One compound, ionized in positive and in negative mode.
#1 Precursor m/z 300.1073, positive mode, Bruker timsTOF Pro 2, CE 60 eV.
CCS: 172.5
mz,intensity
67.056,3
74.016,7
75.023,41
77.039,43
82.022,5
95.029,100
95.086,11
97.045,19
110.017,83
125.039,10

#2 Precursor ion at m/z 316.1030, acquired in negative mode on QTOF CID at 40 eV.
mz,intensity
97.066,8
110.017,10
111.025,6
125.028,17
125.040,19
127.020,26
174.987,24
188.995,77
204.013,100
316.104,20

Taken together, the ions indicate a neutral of 317.1106 from 300.1073 as [M+H-H2O]+; 317.1103 from 316.1030 as [M-H]-.
FORMULA	C14H20FNO4S
FRAGMENTS	from the [M+H-H2O]+ precursor, 110.017 C6H3FO+; 97.045 C6H6F+; 95.029 C6H4F+; 77.039 C6H5+; 75.023 C6H3+
SMILES	COc1cc(S(=O)(=O)NCC2CCCCC2O)ccc1F
